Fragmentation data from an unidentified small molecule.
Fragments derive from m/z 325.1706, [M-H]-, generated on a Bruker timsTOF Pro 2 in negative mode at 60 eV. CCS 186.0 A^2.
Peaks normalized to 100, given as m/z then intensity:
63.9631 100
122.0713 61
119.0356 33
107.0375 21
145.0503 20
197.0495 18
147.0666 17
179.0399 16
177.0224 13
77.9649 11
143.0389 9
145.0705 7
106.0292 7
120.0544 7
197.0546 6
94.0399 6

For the [M-H]- case the neutral comes to 325.1706 + 1.0073 = 326.1779 Da.
Got 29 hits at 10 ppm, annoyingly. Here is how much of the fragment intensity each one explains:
C15H26N4O2S +0.7 ppm, 98%
C12H27FN4O3S -2.8 ppm, 63%
C13H31N2O3PS -4.4 ppm, 92%
C14H31ClN2O2S -4.9 ppm, 85%
C17H24F2N2O2 -8.3 ppm, 57%
Record: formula C15H26N4O2S; mass accuracy +0.7 ppm; RDBE 5; chosen by fragment support.
Major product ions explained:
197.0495 C7H9N4OS-, loss of C8H16O
143.0389 C4H7N4S-, loss of C11H18O2
122.0713 C6H8N3-, loss of C9H17NO2S
120.0544 C6H6N3-, loss of C9H19NO2S
94.0399 C4H4N3-, loss of C11H21NO2S
77.9649 NO2S-, loss of C15H25N3
63.9631 O2S-, loss of C15H25N4
The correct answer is 2-cyclohexyl-N-({5H,6H,7H,8H-[1,2,4]triazolo[4,3-a]pyridin-3-yl}methyl)ethane-1-sulfonamide, C15H26N4O2S, SMILES O=S(=O)(CCC1CCCCC1)NCc1nnc2n1CCCC2.
